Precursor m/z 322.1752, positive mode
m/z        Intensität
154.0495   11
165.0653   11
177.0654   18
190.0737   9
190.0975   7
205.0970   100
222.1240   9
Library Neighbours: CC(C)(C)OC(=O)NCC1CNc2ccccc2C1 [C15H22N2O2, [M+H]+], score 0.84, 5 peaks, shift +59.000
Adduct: [M+H]+
Neutral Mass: 321.1689
Candidate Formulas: C11H24ClN7O2 (-0.2 ppm), C10H24N7O3P (+0.3 ppm), C9H20FN9O3 (+1.9 ppm), C16H23N3O4 (-2.9 ppm), C16H29ClFNS (-4.4 ppm); 12 CHNOPSFCl formulas within 5 ppm
Formula: C16H23N3O4
Precursor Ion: C16H24N3O4+
Fragments: 205.0970 C11H13N2O2+; 177.0654 C9H9N2O2+; 165.0653 C8H9N2O2+
Groups: ester; methoxy; carbamate; pyridine; pyrrolidine
Name: methyl 6-(3-{[(tert-butoxy)carbonyl]amino}pyrrolidin-1-yl)pyridine-3-carboxylate
Smiles: COC(=O)c1ccc(N2CCC(NC(=O)OC(C)(C)C)C2)nc1
Instrument: Orbitrap ID-X
Collision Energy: NCE 60
